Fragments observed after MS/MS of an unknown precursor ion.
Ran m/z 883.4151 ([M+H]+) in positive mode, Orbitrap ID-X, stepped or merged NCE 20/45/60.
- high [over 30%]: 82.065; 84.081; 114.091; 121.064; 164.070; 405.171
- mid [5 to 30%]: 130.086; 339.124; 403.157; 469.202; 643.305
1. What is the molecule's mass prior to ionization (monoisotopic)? 882.4065
2. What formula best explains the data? C49H54N8O8
3. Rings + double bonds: 27
4. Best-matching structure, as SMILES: COCC1CC(c2ncc(-c3ccc4c(c3)COc3cc5c(ccc6[nH]c(C7CCC(C)N7C(=O)C(NC(=O)OC)C(C)C)nc65)cc3-4)[nH]2)N(C(=O)C(NC(=O)OC)c2ccccc2)C1
5. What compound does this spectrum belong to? Velpatasvir
